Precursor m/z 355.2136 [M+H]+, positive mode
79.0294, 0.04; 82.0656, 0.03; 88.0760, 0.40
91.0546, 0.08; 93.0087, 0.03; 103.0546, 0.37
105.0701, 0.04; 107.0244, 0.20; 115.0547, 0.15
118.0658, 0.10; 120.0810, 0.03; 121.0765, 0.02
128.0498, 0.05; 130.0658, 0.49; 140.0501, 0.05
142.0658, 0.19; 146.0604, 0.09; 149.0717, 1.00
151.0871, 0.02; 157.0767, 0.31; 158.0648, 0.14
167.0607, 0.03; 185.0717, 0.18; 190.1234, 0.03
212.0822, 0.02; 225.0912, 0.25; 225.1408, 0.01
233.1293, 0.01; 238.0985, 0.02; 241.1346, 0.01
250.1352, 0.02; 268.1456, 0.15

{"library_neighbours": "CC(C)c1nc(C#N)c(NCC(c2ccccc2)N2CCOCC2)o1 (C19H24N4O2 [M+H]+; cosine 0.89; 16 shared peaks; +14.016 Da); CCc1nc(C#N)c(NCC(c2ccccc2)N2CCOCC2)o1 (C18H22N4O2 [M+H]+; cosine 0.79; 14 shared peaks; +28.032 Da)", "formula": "C20H26N4O2", "smiles": "CC(C)Cc1nc(C#N)c(NCC(c2ccccc2)N2CCOCC2)o1", "instrument": "Bruker timsTOF Pro 2", "collision_energy": "40 eV", "ccs": "191.0"}
